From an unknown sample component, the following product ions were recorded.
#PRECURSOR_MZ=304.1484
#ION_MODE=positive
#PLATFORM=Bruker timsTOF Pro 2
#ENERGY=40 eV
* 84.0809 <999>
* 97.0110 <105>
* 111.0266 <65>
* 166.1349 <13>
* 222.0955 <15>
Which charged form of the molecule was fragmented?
[M+H]+
What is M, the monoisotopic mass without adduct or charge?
303.1405
Neutral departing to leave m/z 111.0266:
C10H15N3O
Write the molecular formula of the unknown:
C16H21N3OS
Structure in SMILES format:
Cc1cnn(C2CCCN(C(=O)CCc3ccsc3)C2)c1
